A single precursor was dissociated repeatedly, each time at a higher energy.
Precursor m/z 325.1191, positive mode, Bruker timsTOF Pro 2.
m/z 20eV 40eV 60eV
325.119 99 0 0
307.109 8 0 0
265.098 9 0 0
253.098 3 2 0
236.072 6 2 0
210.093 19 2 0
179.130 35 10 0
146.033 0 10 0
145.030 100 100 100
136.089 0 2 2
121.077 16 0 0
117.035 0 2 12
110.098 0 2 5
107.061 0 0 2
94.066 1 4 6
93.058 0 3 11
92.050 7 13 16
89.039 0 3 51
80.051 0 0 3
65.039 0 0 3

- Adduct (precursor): [M+H]+
- Write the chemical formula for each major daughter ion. 145.030 C9H5O2+; 121.077 C7H9N2+; 117.035 C8H5O+; 93.058 C6H7N+; 92.050 C6H6N+; 89.039 C7H5+
- Predicted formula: C18H16N2O4
- Any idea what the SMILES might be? O=C(O)CCN(Cc1cccnc1)C(=O)c1coc2ccccc12
- Which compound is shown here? 3-[1-(1-benzofuran-3-yl)-N-[(pyridin-3-yl)methyl]formamido]propanoic acid
